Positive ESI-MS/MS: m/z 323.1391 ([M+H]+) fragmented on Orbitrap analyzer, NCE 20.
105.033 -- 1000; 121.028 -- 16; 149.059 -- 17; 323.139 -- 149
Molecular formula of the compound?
C19H18N2O3
Precursor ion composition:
C19H19N2O3+
Groups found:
amide; nitrile; benzene ring
Give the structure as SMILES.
N#CCCN(CC1COc2ccccc2O1)C(=O)c1ccccc1
